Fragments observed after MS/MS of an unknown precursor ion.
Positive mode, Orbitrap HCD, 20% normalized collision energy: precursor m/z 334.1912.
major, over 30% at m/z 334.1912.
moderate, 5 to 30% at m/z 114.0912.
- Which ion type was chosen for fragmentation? [M+H]+
- Deduce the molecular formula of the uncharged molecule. C21H23N3O
- Output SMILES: CCCn1cc(-c2ccncc2)cc1C(=O)NC(C)c1ccccc1
- Structure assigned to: N-(1-PHENYLETHYL)-1-PROPYL-4-(PYRIDIN-4-YL)-1H-PYRROLE-2-CARBOXAMIDE
